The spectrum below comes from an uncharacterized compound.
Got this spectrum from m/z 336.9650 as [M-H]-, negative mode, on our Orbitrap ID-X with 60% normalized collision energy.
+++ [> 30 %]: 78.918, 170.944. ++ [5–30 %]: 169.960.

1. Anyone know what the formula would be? C13H11BrN2O2S
2. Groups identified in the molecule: amide, benzene ring, thiophene, aryl bromide
3. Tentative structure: O=C(COc1cccc(Br)c1)NN=Cc1cccs1
4. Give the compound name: 2-(3-bromophenoxy)-N'-(2-thienylmethylene)acetohydrazide
